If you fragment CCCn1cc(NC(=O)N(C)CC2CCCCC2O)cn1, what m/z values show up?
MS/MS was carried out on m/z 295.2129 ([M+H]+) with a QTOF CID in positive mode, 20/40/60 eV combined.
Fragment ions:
67.0547 : 4 / 95.0859 : 19 / 110.0354 : 63 / 126.1283 : 33 / 144.1389 : 46 / 152.0824 : 100 / 277.2029 : 34 / 295.2129 : 15.
